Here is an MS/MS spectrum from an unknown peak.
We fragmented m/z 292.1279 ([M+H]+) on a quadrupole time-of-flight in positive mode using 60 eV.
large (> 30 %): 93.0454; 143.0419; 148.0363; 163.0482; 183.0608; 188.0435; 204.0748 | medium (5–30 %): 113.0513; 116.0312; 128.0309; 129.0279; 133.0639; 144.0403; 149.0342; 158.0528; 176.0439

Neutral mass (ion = [M+H]+): 292.1279 - 1.0073 = 291.1206 Da.
23 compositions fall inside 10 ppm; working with C12H16F3N3O2 (+4.0 ppm; RDBE 5).
Fragments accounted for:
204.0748 C8H9F3N3+, loss of C4H8O2
188.0435 C7H5F3N3+, loss of C5H12O2
176.0439 C6H5F3N3+, loss of C6H12O2
158.0528 C6H6F2N3+, loss of C6H11FO2
143.0419 C6H5F2N2+, loss of C6H12FNO2
Which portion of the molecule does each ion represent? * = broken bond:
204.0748 *C(C)N(C)c1nccc(C(F)(F)F)n1
176.0439 *N(C)c1nccc(C(F)(F)F)n1
Annotation: CC(C)OC(=O)C(C)N(C)c1nccc(C(F)(F)F)n1, C12H16F3N3O2
Because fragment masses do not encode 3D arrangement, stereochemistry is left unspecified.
